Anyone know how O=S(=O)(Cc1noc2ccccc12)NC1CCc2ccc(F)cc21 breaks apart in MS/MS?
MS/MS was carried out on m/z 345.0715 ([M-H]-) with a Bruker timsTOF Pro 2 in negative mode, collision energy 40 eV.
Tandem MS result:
MAJOR, > 30 %: 118.0297, 133.0454
MODERATE, 5–30 %: 106.0419, 93.0339, 117.0340, 119.0499, 132.0452, 134.0600
CCS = 186.1
